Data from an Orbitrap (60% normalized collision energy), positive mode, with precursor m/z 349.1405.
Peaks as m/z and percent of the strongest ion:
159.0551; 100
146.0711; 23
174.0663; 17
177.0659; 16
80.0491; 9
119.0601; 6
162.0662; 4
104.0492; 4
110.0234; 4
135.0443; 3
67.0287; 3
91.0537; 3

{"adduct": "[M+H]+", "formula": "C18H16N6O2", "name": "7-[(1-methyl-1H-indazol-3-yl)carbonyl]-5,6,7,8-tetrahydropyrazolo[1,5-a]pyrido[4,3-d]pyrimidin-9(1H)-one", "smiles": "Cn1nc(C(=O)N2CCc3nc4cc[nH]n4c(=O)c3C2)c2ccccc21"}
